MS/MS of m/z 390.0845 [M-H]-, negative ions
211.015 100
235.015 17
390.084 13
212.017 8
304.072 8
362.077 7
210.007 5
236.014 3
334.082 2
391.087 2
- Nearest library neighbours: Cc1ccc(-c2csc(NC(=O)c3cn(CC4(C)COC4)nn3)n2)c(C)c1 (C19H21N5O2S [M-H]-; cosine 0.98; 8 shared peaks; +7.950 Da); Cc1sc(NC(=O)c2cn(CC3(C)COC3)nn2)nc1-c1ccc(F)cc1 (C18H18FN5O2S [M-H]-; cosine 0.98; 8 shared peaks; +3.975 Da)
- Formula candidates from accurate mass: C17H15F2N5O2S (+0.8 ppm), C21H23Cl2NS (-2.7 ppm), C13H15F2N5O7 (-5.6 ppm), C8H18ClF4N5O6 (+9.2 ppm); 159 CHNOPSFCl formulas within 10 ppm
- So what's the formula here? C17H15F2N5O2S
- What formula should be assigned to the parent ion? C17H14F2N5O2S-
- Translate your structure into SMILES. CC1(Cn2cc(C(=O)Nc3nc(-c4ccc(F)c(F)c4)cs3)nn2)COC1
- Instrument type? Bruker timsTOF Pro 2
- CE: 20 eV
- Collision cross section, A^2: 199.7
